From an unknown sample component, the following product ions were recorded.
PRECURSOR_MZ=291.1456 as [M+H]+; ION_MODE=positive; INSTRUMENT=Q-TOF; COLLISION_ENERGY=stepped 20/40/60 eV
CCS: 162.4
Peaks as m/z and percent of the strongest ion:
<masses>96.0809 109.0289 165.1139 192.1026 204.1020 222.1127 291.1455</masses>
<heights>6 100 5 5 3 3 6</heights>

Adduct [M+H]+ -> M = 291.1456 - 1.0073 = 290.1383 Da
Even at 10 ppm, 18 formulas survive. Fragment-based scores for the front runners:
C14H18N4O3 +1.5 ppm, 100%
C11H19FN4O4 -2.4 ppm, 100%
C9H19ClN8O +4.4 ppm, 100%
Rather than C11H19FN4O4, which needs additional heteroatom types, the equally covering C14H18N4O3 is selected (+1.5 ppm, RDBE 8).
Annotated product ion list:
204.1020 C12H14NO2+, loss of C2H5N3O
192.1026 C11H14NO2+, loss of C3H5N3O
165.1139 C8H13N4+, loss of C6H6O3
109.0289 C6H5O2+, loss of C8H14N4O
96.0809 C6H10N+, loss of C8H9N3O3
Candidate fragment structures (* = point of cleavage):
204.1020 *CC1(*)CCCN(C(=O)c2ccoc2C)C1
192.1026 *C1(*)CCCN(C(=O)c2ccoc2C)C1
165.1139 *N1CCCC(*)(Cn2ccnn2)C1
109.0289 *C(=O)c1ccoc1C
It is 1-(2-methylfuran-3-carbonyl)-3-[(1H-1,2,3-triazol-1-yl)methyl]piperidin-3-ol, C14H18N4O3; SMILES string Cc1occc1C(=O)N1CCCC(O)(Cn2ccnn2)C1.
